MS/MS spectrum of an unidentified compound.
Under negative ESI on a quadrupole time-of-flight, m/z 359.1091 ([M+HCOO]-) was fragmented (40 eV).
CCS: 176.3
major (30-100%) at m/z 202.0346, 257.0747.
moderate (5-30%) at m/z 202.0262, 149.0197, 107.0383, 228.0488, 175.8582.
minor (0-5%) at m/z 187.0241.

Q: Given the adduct [M+HCOO]-, what is the neutral mass? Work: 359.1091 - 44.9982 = 314.1109 Da.
formula_candidates=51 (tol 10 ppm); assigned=C12H13F3N6O; error=+1.9 ppm; rdbe=8
Formulas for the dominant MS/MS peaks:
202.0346 C6H3F3N5-, loss of C7H11NO3
187.0241 C6H2F3N4-, loss of C7H12N2O3
For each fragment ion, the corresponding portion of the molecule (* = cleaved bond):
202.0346 *N(*)c1ccc2nnc(C(F)(F)F)n2n1
187.0241 *c1ccc2nnc(C(F)(F)F)n2n1
Our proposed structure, CC1CC(=O)NCCN1c1ccc2nnc(C(F)(F)F)n2n1, matches the formula C12H13F3N6O.
